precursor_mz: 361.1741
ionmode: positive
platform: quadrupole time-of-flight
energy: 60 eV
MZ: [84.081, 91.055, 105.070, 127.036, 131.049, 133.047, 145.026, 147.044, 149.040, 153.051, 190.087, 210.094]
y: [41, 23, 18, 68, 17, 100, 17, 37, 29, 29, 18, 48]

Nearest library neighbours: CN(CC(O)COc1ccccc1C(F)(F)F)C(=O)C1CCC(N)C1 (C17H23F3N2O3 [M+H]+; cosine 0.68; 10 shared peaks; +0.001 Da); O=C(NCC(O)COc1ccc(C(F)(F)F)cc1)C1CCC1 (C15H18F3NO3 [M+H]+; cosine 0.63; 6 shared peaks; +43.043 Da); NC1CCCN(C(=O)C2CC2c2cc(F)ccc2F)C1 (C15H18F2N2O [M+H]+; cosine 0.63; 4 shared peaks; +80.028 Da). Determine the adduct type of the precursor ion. [M+H]+. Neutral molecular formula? C17H23F3N2O3. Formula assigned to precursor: C17H24F3N2O3+. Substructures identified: amide, alcohol, primary amine, benzene ring, trifluoromethyl. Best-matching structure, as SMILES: CN(CC(O)COc1ccccc1C(F)(F)F)C(=O)C1CCCC1N.
